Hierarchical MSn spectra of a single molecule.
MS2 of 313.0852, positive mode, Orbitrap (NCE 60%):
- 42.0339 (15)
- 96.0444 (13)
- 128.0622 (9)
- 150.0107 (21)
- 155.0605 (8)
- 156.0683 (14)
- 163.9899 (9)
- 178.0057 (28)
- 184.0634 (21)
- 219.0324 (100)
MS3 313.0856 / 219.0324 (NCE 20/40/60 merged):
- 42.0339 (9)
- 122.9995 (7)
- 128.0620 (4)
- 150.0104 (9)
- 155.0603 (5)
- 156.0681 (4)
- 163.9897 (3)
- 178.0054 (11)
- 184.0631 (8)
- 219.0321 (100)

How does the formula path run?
C16H14ClN4O+, minus C5H6N2 gives C11H8ClN2O+
1. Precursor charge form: [M+H]+
2. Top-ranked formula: C16H13ClN4O
3. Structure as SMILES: Cn1cc(C(=O)Nc2ccncc2)c(-c2ccccc2Cl)n1
